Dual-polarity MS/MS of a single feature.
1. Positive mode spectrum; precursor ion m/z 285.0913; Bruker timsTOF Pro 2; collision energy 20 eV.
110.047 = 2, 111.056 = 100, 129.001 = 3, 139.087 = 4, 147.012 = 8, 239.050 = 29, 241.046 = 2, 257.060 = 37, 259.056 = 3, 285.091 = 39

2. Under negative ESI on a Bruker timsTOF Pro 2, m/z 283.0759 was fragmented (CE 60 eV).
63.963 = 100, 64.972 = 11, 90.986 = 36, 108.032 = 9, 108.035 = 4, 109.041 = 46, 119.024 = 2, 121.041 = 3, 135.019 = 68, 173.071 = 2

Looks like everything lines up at 284.0840 from 285.0913 as [M+H]+; 284.0832 from 283.0759 as [M-H]- neutral.
Composition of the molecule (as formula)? C12H16N2O4S. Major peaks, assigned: from the [M-H]- precursor, 135.019 C6H3N2O2-, 109.041 C5H5N2O-, 90.986 C2H3O2S-, 64.972 HO2S-, 63.963 O2S-. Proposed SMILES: c1(OCC)ncccc1NC(=O)C1CCS(=O)(=O)C1. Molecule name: N-(2-ethoxypyridin-3-yl)-1,1-dioxo-1lambda6-thiolane-3-carboxamide.
